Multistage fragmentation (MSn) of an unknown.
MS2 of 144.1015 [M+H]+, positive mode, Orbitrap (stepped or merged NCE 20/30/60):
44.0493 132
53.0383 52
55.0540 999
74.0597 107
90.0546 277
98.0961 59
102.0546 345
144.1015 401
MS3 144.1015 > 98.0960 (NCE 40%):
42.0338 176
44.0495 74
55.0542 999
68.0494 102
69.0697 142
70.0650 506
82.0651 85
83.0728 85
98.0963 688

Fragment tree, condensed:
C7H14NO2+ -(CH2O2)-> C6H12N+
{"formula": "C7H13NO2", "smiles": "CN(CC(=O)O)C1CCC1"}
